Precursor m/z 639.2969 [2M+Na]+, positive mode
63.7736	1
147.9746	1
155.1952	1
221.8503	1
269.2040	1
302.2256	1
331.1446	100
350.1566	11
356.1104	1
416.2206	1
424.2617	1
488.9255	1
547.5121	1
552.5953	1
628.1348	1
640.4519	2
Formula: C16H21FN2O3
Rdbe: 7
Instrument: Bruker timsTOF Pro 2
Collision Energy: 20 eV
Ccs: 248.6
